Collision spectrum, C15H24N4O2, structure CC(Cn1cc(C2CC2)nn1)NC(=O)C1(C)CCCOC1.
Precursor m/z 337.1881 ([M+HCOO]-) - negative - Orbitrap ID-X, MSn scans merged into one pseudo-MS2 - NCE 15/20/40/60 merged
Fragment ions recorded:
add_peak(41.014, 0.11)
add_peak(44.998, 0.61)
add_peak(66.035, 0.04) "C4H4N-"
add_peak(81.046, 0.04)
add_peak(108.057, 1.00) "C5H6N3-"
add_peak(291.183, 0.34) "C15H23N4O2-"
